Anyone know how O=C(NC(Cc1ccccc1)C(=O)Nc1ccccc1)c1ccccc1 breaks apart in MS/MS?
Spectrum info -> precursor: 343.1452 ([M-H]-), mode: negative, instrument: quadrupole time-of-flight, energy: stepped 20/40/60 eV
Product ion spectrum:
MZ:92.0513, relInt:15, id:C6H6N-
MZ:103.0557, relInt:3, id:C8H7-
MZ:120.0451, relInt:14, id:C7H6NO-
MZ:147.0563, relInt:4, id:C8H7N2O-
MZ:222.0926, relInt:100, id:C15H12NO-
MZ:250.0881, relInt:12, id:C16H12NO2-
MZ:252.0914, relInt:6, id:C15H12N2O2-
MZ:343.1457, relInt:63, id:C22H19N2O2-
